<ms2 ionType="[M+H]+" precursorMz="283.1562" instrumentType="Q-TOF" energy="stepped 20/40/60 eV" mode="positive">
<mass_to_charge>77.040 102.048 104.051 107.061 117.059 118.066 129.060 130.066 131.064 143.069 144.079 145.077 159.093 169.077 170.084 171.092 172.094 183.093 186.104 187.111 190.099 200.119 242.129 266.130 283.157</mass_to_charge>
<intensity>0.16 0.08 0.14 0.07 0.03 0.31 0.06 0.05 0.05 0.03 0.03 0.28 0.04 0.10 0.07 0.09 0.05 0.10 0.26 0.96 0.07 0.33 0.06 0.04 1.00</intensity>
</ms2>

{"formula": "C16H18N4O", "fragments": "200.119 C12H14N3+; 186.104 C11H12N3+; 183.093 C12H11N2+; 169.077 C11H9N2+; 77.040 C6H5+", "rdbe": "10", "smiles": "Cc1cc(CNc2c(C)nn(-c3ccccc3)c2C)no1"}
